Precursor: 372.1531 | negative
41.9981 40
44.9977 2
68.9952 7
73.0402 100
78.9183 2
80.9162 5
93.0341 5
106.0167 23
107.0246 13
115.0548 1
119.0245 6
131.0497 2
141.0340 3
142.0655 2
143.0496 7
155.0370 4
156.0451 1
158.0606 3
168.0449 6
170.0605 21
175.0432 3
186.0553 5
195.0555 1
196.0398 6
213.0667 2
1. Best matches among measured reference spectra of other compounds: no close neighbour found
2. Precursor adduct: [M-H]-
3. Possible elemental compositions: C13H21F2N9S (-1.3 ppm), C10H28ClN9S2 (+1.6 ppm), C17H22F3N3O3 (-2.5 ppm); 38 CHNOPSFCl formulas within 5 ppm
4. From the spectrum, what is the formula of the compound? C17H22F3N3O3
5. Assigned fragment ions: 170.0605 C11H8NO-; 107.0246 C5H3N2O-; 106.0167 C5H2N2O-; 73.0402 C2H5N2O-; 41.9981 CNO-
6. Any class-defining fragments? 41.9981 = cyanate
7. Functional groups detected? amide, imide, secondary amine, urea, benzene ring, trifluoromethyl
8. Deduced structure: CC(C)(C)NC(=O)NC(=O)CNC1Cc2ccccc2OC1C(F)(F)F
9. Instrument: Orbitrap ID-X
10. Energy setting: NCE 60%
